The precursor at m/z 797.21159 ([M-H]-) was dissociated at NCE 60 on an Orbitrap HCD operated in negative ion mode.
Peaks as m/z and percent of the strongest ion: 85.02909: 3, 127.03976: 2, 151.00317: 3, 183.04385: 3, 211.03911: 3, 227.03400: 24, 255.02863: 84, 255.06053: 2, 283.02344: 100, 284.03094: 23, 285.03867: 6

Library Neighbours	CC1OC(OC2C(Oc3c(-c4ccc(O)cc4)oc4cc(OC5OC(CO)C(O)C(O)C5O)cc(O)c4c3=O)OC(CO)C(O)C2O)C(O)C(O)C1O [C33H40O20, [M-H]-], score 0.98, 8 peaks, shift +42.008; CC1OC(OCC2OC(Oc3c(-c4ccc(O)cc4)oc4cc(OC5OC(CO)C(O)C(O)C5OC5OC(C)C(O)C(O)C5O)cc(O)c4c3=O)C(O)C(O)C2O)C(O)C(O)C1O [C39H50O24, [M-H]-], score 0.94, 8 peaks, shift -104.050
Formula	C35H42O21
Fragments	284.03094 C15H8O6-; 283.02344 C15H7O6-; 255.02863 C14H7O5-
Diagnostic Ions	151.00317 = flavonoid A-ring RDA ion (1,3A-)
Class	Flavonoid glycosides
Smiles	CC(=O)OCC1OC(Oc2c(-c3ccc(O)cc3)oc3cc(OC4OC(CO)C(O)C(O)C4O)cc(O)c3c2=O)C(OC2OC(C)C(O)C(O)C2O)C(O)C1O
